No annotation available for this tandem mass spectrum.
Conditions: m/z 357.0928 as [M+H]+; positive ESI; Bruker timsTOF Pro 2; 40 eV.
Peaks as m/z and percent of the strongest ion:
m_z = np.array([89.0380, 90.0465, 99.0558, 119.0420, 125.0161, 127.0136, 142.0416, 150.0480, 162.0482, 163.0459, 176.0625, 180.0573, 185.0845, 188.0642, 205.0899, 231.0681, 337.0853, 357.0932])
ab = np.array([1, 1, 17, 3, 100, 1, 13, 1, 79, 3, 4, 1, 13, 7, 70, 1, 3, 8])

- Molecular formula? C15H15ClF2N4O2
- Does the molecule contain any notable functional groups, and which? amide, benzene ring, aryl chloride
- Suggested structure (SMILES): O=C(Cc1cccc(Cl)c1)N1CCn2c(nn(CC(F)F)c2=O)C1
